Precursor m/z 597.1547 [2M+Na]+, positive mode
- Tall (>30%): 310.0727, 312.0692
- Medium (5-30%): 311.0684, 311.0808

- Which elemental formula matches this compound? C15H14ClN3O
- Instrument: Bruker timsTOF Pro 2
- CE: 20 eV
- CCS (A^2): 237.9
